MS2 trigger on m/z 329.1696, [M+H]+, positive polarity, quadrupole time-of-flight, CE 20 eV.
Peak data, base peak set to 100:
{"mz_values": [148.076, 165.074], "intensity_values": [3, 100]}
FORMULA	C19H24N2OS
SMILES	CCSc1ccc(C(C)NC(=O)C(CN)c2ccccc2)cc1
